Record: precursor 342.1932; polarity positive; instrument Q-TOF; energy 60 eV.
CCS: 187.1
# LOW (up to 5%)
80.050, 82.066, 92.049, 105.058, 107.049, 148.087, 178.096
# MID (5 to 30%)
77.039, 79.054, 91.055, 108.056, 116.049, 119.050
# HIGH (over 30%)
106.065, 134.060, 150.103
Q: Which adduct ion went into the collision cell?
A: [M+H]+
Q: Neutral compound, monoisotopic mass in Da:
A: 341.1852
Q: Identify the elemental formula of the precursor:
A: C18H24N5O2+
Q: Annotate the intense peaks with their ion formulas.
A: 150.103 C8H12N3+; 134.060 C8H8NO+; 106.065 C7H8N+; 91.055 C7H7+; 77.039 C6H5+
Q: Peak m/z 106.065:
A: C7H8N+
Q: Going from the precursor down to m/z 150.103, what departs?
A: C10H12N2O2
Q: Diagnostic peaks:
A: 91.055 = benzyl/tropylium; 77.039 = phenyl
Q: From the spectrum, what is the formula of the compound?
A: C18H23N5O2
Q: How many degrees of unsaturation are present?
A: 10
Q: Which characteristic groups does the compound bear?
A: amide; lactam; tertiary amine; benzene ring; pyrazole
Q: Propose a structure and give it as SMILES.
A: CN(Cc1cccc(C(N)=O)c1)C1CCCN(c2cnn(C)c2)C1=O
